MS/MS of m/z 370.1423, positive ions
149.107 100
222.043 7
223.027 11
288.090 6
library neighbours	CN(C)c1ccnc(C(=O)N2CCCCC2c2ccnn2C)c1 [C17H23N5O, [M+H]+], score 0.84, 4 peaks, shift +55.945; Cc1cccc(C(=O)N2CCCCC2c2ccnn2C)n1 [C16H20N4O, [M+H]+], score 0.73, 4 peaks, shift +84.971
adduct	[M+H]+
formula	C19H20ClN5O
smiles	c1ccc(Cl)cc1-n1cnc(C(=O)N2CCCCC2c2cnn(C)c2)c1
instrument	Orbitrap ID-X
collision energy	NCE 20%
